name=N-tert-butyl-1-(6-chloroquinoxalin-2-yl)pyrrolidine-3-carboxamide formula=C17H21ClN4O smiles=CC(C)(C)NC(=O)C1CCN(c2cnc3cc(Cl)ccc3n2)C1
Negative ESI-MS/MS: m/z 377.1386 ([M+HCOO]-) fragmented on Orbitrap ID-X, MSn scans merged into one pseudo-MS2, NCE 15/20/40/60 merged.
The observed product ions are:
<peaks>
(44.998 100)
(140.108 15) C8H14NO-
(178.017 8) C8H5ClN3-
(331.133 12) C17H20ClN4O-
</peaks>
